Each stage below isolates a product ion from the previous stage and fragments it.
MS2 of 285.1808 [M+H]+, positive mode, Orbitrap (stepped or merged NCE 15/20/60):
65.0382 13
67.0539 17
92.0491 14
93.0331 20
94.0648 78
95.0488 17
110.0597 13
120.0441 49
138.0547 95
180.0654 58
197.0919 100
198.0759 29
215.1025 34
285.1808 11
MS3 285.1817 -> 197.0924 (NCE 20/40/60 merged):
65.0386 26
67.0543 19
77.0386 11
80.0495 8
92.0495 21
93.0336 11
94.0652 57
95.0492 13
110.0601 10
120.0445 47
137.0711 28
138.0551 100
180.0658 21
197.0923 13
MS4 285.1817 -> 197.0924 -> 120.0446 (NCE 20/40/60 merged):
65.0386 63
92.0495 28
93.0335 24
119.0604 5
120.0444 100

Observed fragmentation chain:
C14H25N2O4+ -(C5H12O)-> C9H13N2O3+ -(C2H7NO2)-> C7H6NO+
FORMULA	C14H24N2O4
NAME	Oseltamivir acid
SMILES	CCC(CC)OC1C=C(C(=O)O)CC(N)C1NC(C)=O
